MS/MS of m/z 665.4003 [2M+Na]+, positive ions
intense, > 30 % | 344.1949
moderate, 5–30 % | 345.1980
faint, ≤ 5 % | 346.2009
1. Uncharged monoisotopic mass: 321.2052
2. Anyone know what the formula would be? C17H27N3O3
3. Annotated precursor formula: C34H54N6NaO6+
4. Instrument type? Bruker timsTOF Pro 2
5. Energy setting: 40 eV
6. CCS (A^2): 283.4
